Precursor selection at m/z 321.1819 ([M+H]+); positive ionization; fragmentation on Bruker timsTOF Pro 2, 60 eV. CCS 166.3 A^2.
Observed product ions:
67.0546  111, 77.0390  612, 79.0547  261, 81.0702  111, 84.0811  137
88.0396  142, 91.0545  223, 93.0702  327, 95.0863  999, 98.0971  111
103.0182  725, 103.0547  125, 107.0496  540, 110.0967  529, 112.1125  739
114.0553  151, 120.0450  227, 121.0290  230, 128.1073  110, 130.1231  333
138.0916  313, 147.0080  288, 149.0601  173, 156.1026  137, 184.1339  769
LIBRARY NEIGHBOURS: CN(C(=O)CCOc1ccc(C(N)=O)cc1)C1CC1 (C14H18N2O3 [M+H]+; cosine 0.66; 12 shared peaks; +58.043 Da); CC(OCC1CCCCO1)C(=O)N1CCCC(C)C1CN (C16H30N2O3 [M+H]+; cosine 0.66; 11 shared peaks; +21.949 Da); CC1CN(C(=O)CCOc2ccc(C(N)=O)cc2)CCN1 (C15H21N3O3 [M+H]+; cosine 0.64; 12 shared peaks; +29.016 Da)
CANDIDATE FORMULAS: C15H29O5P (-2.0 ppm), C16H29ClO4 (-2.5 ppm), C17H24N2O4 (+3.2 ppm), C7H23ClF2N10 (-5.5 ppm); 28 CHNOPSFCl formulas within 10 ppm
FORMULA: C17H24N2O4
DIAGNOSTIC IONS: 77.0390 = phenyl
SMILES: NC(=O)c1ccc(OCCC(=O)N2CCCCC(CO)C2)cc1
